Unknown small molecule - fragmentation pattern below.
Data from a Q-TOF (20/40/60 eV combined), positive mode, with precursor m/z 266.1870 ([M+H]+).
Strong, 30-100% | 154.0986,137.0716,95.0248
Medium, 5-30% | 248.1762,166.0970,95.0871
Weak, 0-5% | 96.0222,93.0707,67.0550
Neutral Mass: 265.1790
Precursor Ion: C14H24N3O2+
Fragments: 154.0986 C7H12N3O+; 137.0716 C7H9N2O+; 95.0248 C4H3N2O+
Formula: C14H23N3O2
Rdbe: 5
Groups: amide; alcohol; pyrazole
Smiles: CC(C)n1ccc(C(=O)NCC2(O)CCCC2C)n1
